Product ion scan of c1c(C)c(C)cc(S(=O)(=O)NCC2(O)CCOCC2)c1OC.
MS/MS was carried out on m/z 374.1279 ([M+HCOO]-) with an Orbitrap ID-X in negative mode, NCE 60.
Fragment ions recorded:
44.9977 2
77.9649 2 NO2S-
79.9807 2 H2NO2S-
122.0245 3
135.0687 18
135.0811 2 C9H11O-
182.0278 3 C8H8NO2S-
199.0433 7 C9H11O3S-
214.0545 100 C9H12NO3S-
239.0591 5
328.1235 2 C15H22NO5S-
